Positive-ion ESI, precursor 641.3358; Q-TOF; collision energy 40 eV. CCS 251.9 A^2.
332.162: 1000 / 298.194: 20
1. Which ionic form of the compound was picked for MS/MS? [2M+Na]+
2. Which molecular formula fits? C20H23NO2
3. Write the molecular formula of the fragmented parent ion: C40H46N2NaO4+
4. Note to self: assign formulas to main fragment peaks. 332.162 C20H23NNaO2+
